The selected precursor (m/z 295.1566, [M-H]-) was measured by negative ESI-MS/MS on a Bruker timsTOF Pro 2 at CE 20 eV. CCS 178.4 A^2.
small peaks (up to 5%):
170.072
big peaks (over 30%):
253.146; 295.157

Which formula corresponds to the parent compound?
C17H20N4O
Chemical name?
1-{4-[(6-phenylpyrimidin-4-yl)amino]piperidin-1-yl}ethan-1-one
Structure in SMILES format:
c1(-c2ccccc2)cc(NC2CCN(C(C)=O)CC2)ncn1
